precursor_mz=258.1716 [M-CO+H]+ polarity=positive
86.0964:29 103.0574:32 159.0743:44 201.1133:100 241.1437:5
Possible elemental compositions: C15H19N5O (+1.0 ppm), C15H27NS2 (+2.6 ppm), C12H20FN5O2 (-3.0 ppm), C14H23NO5 (+5.7 ppm); 15 CHNOPSFCl formulas within 10 ppm. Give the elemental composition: C15H19N5O. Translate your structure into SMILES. CC1(C)C(=O)NCCN1Cc1ncn(-c2ccccc2)n1. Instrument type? Bruker timsTOF Pro 2. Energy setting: 20/40/60 eV combined. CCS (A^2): 165.0.
